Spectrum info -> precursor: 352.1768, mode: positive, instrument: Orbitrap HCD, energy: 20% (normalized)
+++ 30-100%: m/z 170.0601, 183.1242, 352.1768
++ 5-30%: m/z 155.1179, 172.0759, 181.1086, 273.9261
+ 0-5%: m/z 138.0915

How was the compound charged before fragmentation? [M+H]+. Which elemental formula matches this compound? C19H21N5O2. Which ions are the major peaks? 183.1242 C8H15N4O+, 181.1086 C8H13N4O+, 172.0759 C11H10NO+, 170.0601 C11H8NO+. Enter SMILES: COCCn1nnc2c1CCN(C(=O)c1cnc3ccccc3c1C)C2.
